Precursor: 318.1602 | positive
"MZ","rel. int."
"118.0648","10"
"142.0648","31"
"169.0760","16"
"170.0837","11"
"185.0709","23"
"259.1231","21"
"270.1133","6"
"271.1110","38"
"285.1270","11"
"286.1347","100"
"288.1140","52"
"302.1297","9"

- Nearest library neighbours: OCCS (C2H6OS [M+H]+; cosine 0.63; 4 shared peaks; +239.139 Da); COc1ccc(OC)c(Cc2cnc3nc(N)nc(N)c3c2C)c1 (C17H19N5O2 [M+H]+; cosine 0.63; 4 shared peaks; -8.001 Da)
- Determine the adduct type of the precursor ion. [M+H]+
- Monoisotopic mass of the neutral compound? 317.1528
- Which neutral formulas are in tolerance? C20H19N3O (+0.4 ppm), C12H21ClFN7 (-0.6 ppm), C10H17F2N9O (+1.6 ppm); 15 CHNOPSFCl formulas within 5 ppm
- Formula: C20H19N3O
- Assign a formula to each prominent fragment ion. 302.1297 C19H16N3O+, 288.1140 C18H14N3O+, 286.1347 C19H16N3+, 285.1270 C19H15N3+, 170.0837 C11H10N2+, 169.0760 C11H9N2+
- Compound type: Organoheterocyclic compounds > Pyrroles > Substituted pyrroles
- Putative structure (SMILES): COc1cc(=C2C=c3ccccc3=N2)[nH]c1=Cc1[nH]c(C)cc1C
- Can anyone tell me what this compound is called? Obatoclax
- Instrument: Orbitrap ID-X
- Energy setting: NCE 60%
